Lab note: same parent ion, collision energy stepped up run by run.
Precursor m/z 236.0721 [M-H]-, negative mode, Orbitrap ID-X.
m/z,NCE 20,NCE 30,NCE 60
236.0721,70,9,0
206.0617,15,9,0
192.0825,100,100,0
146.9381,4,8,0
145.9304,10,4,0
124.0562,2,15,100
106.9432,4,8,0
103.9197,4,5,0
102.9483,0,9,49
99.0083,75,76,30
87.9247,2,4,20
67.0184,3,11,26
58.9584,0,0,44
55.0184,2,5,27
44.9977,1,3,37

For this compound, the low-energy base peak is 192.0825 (C11H11FNO-) and the high-energy base peak is 124.0562 (C7H7FN-).
Fragments	206.0617 C11H9FNO2-, 192.0825 C11H11FNO-, 124.0562 C7H7FN-, 99.0083 C4H3O3-, 67.0184 C4H3O-, 55.0184 C3H3O-, 44.9977 CHO2-
Formula	C12H12FNO3
Smiles	C1C(=O)N(c2ccc(F)c(C)c2)CC1C(=O)O
Name	1-(4-fluoro-3-methylphenyl)-5-oxopyrrolidine-3-carboxylic acid
